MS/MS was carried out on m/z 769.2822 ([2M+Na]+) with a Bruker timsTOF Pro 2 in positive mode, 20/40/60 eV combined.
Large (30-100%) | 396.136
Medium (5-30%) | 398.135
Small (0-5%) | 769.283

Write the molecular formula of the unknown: C19H23N3O3S
